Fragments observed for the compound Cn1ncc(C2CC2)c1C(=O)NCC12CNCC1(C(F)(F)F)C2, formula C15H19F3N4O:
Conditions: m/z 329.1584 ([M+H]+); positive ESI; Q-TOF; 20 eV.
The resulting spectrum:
#Peak m/z  Int.
329.159  1.000
149.071  0.561
121.076  0.208
164.069  0.168
162.053  0.086
166.098  0.077
168.114  0.069
144.062  0.034
151.087  0.030
CCS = 171.7
